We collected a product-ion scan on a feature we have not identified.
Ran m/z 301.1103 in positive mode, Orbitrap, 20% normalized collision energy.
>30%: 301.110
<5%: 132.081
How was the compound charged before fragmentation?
[M+H]+
Monoisotopic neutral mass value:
300.1029
Ion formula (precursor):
C17H18ClN2O+
Provide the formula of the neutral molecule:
C17H17ClN2O
Index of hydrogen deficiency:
10
Can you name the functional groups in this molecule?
amide; benzene ring; pyridine; aryl chloride
Compound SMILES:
O=C(Cc1ccc(Cl)cc1)NCc1cncc(C2CC2)c1
